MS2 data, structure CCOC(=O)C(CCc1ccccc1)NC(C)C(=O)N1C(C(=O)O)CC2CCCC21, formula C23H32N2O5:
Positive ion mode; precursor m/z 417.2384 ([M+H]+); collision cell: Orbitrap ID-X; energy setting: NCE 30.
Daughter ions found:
MINOR: m/z 134.096 [C9H12N+]	117.070 [C9H9+]
INTERMEDIATE: m/z 130.086 [C6H12NO2+]	343.201 [C20H27N2O3+]	160.112 [C11H14N+]	156.102 [C8H14NO2+]
DOMINANT: m/z 234.149 [C14H20NO2+]
